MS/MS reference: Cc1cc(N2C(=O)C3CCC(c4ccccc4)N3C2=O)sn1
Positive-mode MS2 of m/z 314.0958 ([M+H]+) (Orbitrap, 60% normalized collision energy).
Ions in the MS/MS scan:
x: [99.9847,114.0242,115.0321,128.0617,129.0695,141.0113,146.0960]
int: [7,5,3,5,33,100,6]
